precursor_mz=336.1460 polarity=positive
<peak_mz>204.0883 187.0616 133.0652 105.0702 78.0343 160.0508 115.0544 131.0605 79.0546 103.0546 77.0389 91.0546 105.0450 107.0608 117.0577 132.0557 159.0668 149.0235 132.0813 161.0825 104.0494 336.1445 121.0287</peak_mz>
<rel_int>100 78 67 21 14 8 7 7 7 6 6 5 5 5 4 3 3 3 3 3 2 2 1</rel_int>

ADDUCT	[M+H]+
FORMULA	C18H17N5O2
DIAGNOSTIC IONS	91.0546 = benzyl/tropylium; 77.0389 = phenyl
GROUPS	alcohol; urea; benzene ring; pyridine; pyrazole
SMILES	c1ccnc(-n2cc(NC(=O)NC3c4ccccc4CC3O)cn2)c1
INSTRUMENT	Bruker timsTOF Pro 2
COLLISION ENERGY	20/40/60 eV combined
CCS	259.7
